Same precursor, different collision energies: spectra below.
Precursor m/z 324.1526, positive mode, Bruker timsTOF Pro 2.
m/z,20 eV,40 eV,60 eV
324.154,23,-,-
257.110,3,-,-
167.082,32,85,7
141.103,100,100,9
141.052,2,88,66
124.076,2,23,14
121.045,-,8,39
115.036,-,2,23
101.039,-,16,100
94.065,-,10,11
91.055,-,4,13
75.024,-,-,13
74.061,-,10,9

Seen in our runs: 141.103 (C7H13N2O+) tops the low-energy scan, 101.039 (C8H5+) tops the high-energy scan.
{"adduct": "[M+H]+", "fragments": "167.082 C8H11N2O2+; 141.103 C7H13N2O+; 141.052 C8H7F2+; 115.036 C6H5F2+; 101.039 C8H5+; 94.065 C6H8N+; 91.055 C7H7+; 74.061 C3H8NO+", "formula": "C16H19F2N3O2", "smiles": "CC(NC(=O)N1CC(NC(=O)C2CC2)C1)c1cccc(F)c1F"}
